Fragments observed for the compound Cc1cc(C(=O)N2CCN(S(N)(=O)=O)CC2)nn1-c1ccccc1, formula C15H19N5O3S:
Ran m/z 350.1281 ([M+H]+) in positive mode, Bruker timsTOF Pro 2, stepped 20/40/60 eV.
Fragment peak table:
77.039 3 C6H5+
85.076 2 C4H9N2+
89.039 10
116.050 17
130.065 8
142.053 5
143.060 5 C9H7N2+
144.045 7
157.076 7
159.089 2
171.093 3
184.065 2
185.071 100 C11H9N2O+
271.156 29 C15H19N4O+
350.129 71 C15H20N5O3S+
